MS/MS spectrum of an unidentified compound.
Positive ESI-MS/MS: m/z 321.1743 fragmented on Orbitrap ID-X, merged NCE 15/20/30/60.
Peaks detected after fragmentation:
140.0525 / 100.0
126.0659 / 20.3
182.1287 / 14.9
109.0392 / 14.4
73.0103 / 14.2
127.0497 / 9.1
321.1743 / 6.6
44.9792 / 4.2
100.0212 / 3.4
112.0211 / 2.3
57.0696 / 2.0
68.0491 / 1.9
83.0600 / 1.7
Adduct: [M+H]+
Formula: C16H24N4OS
Smiles: Cc1csc(C(C)(C)NC(=O)c2cc(C)n(C(C)(C)C)n2)n1
